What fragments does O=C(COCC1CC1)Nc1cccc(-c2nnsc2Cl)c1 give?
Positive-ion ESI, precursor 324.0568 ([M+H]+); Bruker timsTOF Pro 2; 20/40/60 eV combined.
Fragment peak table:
strong (>30%): 324.0571 270.0105 242.0042 195.9993 183.9991 161.0303 149.0304
medium (5-30%): 189.0251 160.0226 148.0228
CCS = 170.4
